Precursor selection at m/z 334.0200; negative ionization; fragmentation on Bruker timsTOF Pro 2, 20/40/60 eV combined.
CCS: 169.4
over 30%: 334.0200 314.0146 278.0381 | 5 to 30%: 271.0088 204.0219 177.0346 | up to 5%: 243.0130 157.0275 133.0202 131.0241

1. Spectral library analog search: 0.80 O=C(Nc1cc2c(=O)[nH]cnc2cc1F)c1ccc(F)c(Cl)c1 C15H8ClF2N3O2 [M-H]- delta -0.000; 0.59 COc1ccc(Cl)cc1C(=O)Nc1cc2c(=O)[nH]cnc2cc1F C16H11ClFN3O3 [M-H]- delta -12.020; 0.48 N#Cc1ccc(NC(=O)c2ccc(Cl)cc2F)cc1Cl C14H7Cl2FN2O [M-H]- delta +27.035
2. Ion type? [M-H]-
3. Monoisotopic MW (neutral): 335.0273
4. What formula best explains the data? C15H8ClF2N3O2
5. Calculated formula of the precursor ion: C15H7ClF2N3O2-
6. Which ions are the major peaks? 314.0146 C15H6ClFN3O2-; 278.0381 C15H5FN3O2-; 133.0202 C7H2FN2-
7. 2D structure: O=C(Nc1cc2c(=O)[nH]cnc2cc1F)c1cccc(Cl)c1F
8. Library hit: 3-chloro-2-fluoro-N-(7-fluoro-4-oxo-3,4-dihydroquinazolin-6-yl)benzamide
